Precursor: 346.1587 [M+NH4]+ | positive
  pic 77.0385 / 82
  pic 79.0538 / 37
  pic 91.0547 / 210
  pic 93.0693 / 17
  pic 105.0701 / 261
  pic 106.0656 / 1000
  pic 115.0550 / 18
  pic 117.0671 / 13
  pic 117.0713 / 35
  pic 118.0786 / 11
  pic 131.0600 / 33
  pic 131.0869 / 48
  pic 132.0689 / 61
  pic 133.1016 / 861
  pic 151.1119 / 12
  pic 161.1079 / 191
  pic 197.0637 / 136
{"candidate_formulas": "C10H22ClFN6OS (+0.1 ppm), C18H20N2O2S (+1.0 ppm), C11H20N8S2 (-1.1 ppm), C10H16N8O5 (+1.6 ppm), C8H15F3N8O3 (+9.0 ppm); 58 CHNOPSFCl formulas within 10 ppm", "formula": "C18H20N2O2S", "precursor_ion": "C18H24N3O2S+", "fragments": "197.0637 C10H13O2S+; 133.1016 C10H13+; 106.0656 C7H8N+; 91.0547 C7H7+; 77.0385 C6H5+", "groups": "aniline nitrogen, nitrile, sulfonamide, benzene ring", "smiles": "CC(C)(C)c1ccc(S(=O)(=O)N(CC#N)c2ccccc2)cc1", "instrument": "Bruker timsTOF Pro 2", "collision_energy": "40 eV", "ccs": "187.7"}
